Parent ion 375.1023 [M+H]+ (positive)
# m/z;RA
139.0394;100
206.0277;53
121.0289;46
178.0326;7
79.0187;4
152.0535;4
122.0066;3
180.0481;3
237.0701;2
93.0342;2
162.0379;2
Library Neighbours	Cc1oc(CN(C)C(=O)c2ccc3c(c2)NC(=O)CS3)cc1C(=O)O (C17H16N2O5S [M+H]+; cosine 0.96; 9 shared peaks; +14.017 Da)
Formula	C18H18N2O5S
Fragments	206.0277 C10H8NO2S+, 139.0394 C7H7O3+, 121.0289 C7H5O2+
Smiles	Cc1oc(CN(C)C(=O)c2ccc3c(c2)NC(=O)C(C)S3)cc1C(=O)O
Instrument	Bruker timsTOF Pro 2
Collision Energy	40 eV
Ccs	193.1
